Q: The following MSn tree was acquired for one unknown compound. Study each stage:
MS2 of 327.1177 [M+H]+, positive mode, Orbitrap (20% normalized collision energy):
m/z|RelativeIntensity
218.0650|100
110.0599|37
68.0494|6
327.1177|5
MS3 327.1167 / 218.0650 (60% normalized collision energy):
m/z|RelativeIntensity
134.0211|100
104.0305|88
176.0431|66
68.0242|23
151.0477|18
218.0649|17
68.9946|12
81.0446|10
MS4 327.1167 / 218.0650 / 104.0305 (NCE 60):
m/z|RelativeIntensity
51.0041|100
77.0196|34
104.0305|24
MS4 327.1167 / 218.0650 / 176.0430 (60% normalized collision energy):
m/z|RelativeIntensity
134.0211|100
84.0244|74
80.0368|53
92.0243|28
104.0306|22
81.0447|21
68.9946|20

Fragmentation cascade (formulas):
C13H14F3N6O+, minus C6H7NO gives C7H7F3N5+, minus CH2N2 gives C6H5F3N3+
formula: C13H13F3N6O
smiles: Cc1noc(C)c1CN(C)c1cc(C(F)(F)F)nc2ncnn12
